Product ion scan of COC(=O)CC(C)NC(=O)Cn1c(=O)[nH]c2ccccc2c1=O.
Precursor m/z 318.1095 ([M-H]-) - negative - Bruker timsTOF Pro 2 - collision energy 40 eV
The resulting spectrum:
m/z:157.041 | y:100 / m/z:200.047 | y:65 / m/z:175.052 | y:43 / m/z:218.058 | y:23 / m/z:201.031 | y:12 / m/z:161.035 | y:10 / m/z:156.058 | y:8
